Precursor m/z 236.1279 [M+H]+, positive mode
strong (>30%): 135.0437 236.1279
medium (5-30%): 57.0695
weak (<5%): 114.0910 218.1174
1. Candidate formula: C13H17NO3
2. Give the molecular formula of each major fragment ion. 218.1174 C13H16NO2+; 135.0437 C8H7O2+; 57.0695 C4H9+
3. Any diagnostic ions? 57.0695 = butyl cation
4. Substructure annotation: carboxylic acid, amide, benzene ring
5. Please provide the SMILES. CC(C)(C)C(=O)NCc1ccc(C(=O)O)cc1
6. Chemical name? 4-[(2,2-DIMETHYLPROPANAMIDO)METHYL]BENZOIC ACID
7. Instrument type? Orbitrap ID-X
8. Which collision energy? NCE 20
